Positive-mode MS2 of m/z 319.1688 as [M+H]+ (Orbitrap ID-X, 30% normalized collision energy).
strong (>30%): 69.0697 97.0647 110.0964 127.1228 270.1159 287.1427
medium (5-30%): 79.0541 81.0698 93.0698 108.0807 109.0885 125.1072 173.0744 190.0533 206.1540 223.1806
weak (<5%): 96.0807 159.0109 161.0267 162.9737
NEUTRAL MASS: 318.1613
FRAGMENTS: 287.1427 C13H23N2O3S+; 127.1228 C7H15N2+; 97.0647 C6H9O+
FORMULA: C14H26N2O4S
RDBE: 3
GROUPS: methoxy, primary amine, sulfonamide, pyrrolidine
SMILES: COC1(CS(=O)(=O)N2CC3CCCC3(N)C2)CCOCC1
